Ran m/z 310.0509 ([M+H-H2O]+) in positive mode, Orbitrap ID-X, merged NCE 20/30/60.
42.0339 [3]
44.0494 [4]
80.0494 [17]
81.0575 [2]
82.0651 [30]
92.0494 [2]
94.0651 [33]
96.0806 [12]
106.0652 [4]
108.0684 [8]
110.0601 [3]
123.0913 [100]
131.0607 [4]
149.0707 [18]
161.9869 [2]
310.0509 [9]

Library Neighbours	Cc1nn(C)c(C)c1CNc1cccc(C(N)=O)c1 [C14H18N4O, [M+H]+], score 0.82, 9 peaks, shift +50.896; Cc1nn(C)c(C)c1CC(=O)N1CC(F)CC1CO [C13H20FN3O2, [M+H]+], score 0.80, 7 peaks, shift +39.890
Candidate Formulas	C9H11F6NO5 (+0.1 ppm), C14H15Cl2N3O2 (+0.2 ppm), C12H20Cl2NO3P (-4.9 ppm); 43 CHNOPSFCl formulas within 5 ppm
Formula	C14H15Cl2N3O2
Precursor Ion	C14H14Cl2N3O+
Fragments	149.0707 C8H9N2O+, 131.0607 C8H7N2+, 123.0913 C7H11N2+, 108.0684 C6H8N2+, 96.0806 C6H10N+, 94.0651 C6H8N+, 82.0651 C5H8N+, 80.0494 C5H6N+
Smiles	Cn1cccc1C(O)CNC(=O)Nc1ccc(Cl)c(Cl)c1
